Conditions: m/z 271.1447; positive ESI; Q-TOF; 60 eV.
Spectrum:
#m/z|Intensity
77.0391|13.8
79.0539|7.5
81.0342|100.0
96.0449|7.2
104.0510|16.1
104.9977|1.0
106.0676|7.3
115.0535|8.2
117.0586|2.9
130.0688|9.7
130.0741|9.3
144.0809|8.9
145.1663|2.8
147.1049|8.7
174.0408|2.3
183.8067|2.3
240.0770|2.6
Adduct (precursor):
[M+H]+
Give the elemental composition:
C16H18N2O2
Fragment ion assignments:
104.0510 C7H6N+; 81.0342 C5H5O+; 77.0391 C6H5+
What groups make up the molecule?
lactam, secondary amine, benzene ring, furan
Identified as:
3-{[(furan-2-yl)methyl]amino}-1-phenylpiperidin-2-one
What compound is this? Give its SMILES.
c1(CNC2CCCN(c3ccccc3)C2=O)ccco1
